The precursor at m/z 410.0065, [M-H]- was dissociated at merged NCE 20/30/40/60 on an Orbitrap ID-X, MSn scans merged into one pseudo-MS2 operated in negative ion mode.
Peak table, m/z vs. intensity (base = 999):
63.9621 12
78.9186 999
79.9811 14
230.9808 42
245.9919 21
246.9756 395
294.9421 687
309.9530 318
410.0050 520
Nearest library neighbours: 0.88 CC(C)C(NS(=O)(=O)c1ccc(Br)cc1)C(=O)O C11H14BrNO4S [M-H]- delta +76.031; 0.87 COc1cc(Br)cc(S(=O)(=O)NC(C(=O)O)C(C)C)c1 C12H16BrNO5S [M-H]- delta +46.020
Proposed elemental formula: C17H18BrNO4S
Write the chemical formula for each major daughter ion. 309.9530 C12H9BrNO2S-; 294.9421 C12H8BrO2S-; 230.9808 C12H8Br-; 78.9186 Br-
Which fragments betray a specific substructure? 78.9186 = bromide
Total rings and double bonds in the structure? 9
Propose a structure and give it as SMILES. CC(C)C(NS(=O)(=O)c1ccc(-c2ccc(Br)cc2)cc1)C(=O)O
